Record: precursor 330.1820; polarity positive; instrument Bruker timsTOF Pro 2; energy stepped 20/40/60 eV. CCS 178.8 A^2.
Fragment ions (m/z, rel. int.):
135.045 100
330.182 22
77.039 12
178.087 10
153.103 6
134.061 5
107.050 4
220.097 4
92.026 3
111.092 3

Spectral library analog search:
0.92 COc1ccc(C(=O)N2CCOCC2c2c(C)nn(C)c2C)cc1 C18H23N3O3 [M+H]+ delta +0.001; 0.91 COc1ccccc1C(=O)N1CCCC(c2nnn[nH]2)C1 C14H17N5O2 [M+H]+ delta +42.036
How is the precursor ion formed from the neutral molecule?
[M+H]+
What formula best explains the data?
C18H23N3O3
Write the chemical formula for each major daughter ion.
220.097 C12H14NO3+; 178.087 C10H12NO2+; 153.103 C8H13N2O+; 135.045 C8H7O2+; 134.061 C8H8NO+; 107.050 C7H7O+; 77.039 C6H5+
Signature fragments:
135.045 = methylenedioxybenzyl or methoxybenzoyl; 77.039 = phenyl
Q: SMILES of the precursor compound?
COc1ccccc1C(=O)N1CCOCC1c1c(C)nn(C)c1C
What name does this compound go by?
4-(2-methoxybenzoyl)-3-(1,3,5-trimethyl-1H-pyrazol-4-yl)morpholine
